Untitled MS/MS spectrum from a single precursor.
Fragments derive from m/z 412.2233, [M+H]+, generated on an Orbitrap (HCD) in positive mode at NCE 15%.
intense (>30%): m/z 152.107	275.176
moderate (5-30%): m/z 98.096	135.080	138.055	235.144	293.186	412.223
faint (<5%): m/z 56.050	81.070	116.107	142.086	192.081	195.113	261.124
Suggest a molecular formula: C23H29N3O4. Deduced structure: COc1ccc(CCNC(=O)NC2CCCC(OC(=O)Nc3ccccc3)C2)cc1.
